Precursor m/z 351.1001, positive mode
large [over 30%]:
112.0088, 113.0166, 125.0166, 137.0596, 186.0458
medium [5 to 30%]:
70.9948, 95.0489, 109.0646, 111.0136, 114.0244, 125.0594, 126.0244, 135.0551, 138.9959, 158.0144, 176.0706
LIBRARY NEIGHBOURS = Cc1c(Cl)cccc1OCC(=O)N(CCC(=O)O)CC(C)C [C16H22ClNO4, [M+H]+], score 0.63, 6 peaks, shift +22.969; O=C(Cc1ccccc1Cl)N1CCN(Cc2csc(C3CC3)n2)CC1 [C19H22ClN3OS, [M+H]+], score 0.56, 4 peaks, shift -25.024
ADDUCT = [M+H]+
CANDIDATE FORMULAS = C12H22F3O4PS (-0.1 ppm), C16H18N2O5S (-2.3 ppm), C20H10N6O (+3.5 ppm), C20H18N2S2 (+4.8 ppm); 56 CHNOPSFCl formulas within 5 ppm
FORMULA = C16H18N2O5S
SMILES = s1cc(CC(=O)OCC)nc1NC(=O)COc1ccc(OC)cc1
INSTRUMENT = Orbitrap ID-X
COLLISION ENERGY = NCE 60%
